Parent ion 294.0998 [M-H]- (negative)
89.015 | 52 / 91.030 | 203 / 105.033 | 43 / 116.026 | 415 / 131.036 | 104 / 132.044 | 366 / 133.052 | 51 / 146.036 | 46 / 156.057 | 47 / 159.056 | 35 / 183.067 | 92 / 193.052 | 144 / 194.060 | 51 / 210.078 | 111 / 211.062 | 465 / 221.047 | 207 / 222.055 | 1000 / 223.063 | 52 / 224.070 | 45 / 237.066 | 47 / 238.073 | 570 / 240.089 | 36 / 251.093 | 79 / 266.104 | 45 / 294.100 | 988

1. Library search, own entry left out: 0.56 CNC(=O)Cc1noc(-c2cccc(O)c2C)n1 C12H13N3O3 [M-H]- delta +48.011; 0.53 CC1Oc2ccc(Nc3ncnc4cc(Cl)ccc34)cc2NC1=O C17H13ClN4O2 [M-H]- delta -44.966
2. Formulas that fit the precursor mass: C7H15ClFN9O (-0.5 ppm), C15H13N5O2 (+0.5 ppm), C7H14F5N5O2 (+1.1 ppm), C12H22FNO2S2 (-1.8 ppm); 14 CHNOPSFCl formulas within 5 ppm
3. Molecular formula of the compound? C15H13N5O2
4. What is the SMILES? CC1Oc2ccc(Nc3ncnc4[nH]ccc34)cc2NC1=O
5. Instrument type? Orbitrap ID-X, MSn scans merged into one pseudo-MS2
6. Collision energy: merged NCE 20/40/45/60
